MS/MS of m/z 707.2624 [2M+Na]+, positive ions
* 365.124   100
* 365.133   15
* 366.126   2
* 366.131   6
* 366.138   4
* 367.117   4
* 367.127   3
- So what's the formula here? C14H22N4O4S
- MS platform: Bruker timsTOF Pro 2
- Which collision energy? 40 eV
